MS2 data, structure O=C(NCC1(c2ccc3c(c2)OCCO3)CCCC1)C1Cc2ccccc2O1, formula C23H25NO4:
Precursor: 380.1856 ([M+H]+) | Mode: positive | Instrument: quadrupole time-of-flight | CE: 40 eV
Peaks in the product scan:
149.0608,999 119.0501,238 81.0702,112 98.0973,104 91.0549,56 175.0760,20 79.0546,20
Ion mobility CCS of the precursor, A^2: 186.3
